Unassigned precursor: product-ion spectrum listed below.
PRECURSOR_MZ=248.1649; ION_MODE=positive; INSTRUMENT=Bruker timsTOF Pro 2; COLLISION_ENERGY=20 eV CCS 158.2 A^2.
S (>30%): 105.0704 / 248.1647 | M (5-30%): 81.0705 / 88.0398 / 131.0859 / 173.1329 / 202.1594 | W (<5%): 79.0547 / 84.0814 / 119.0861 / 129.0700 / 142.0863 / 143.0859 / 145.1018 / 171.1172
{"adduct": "[M+H]+", "formula": "C15H21NO2", "smiles": "C1CCCC(c2cccc(C)c2)N(CC(=O)O)C1"}
